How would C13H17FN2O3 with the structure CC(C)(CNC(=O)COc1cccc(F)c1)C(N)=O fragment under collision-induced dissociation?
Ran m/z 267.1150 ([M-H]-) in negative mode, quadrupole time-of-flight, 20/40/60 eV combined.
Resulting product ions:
{74.025, 269}
{86.061, 197}
{87.046, 226}
{91.019, 118}
{110.041, 35}
{111.025, 1000}
{144.066, 541}
{210.093, 80}
{267.115, 46}
